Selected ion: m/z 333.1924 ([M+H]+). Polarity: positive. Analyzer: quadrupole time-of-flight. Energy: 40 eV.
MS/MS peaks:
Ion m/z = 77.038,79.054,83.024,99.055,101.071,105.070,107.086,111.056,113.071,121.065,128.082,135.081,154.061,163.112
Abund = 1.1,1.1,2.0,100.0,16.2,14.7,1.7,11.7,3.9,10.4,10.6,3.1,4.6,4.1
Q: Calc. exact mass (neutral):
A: 332.1848
Q: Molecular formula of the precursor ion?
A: C17H25N4O3+
Q: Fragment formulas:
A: 163.112 C11H15O+, 154.061 C6H8N3O2+, 128.082 C5H10N3O+, 121.065 C8H9O+, 111.056 C5H7N2O+, 105.070 C8H9+, 101.071 C4H9N2O+, 99.055 C4H7N2O+
Q: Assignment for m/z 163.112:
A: C11H15O+
Q: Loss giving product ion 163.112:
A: C6H10N4O2
Q: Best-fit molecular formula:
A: C17H24N4O3
Q: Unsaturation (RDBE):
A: 8
Q: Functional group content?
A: urea, benzene ring
Q: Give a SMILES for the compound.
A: Cc1noc(CCNC(=O)NC(C)COc2c(C)cccc2C)n1
